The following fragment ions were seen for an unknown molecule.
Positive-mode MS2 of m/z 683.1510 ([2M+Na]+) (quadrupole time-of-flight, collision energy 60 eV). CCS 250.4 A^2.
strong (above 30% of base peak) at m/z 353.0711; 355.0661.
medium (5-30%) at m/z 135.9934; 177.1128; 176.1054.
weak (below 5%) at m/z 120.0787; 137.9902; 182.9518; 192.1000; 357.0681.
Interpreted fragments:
176.1054 C9H15NNaO+; 120.0787 C6H11NNa+
So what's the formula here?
C14H19ClN2O3S
Structure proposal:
CC(C(=O)NC1CCCCC1)S(=O)(=O)c1ncccc1Cl
